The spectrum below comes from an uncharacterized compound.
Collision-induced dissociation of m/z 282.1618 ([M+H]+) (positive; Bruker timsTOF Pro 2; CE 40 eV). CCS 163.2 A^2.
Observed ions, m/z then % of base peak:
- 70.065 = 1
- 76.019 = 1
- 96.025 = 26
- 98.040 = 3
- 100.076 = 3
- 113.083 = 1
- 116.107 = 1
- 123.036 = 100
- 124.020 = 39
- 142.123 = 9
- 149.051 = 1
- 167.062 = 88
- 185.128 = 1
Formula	C14H20FN3O2
Name	N-[2-(2-ethylmorpholin-4-yl)ethyl]-3-fluoropyridine-2-carboxamide
Smiles	O1CCN(CCNC(=O)c2ncccc2F)CC1CC
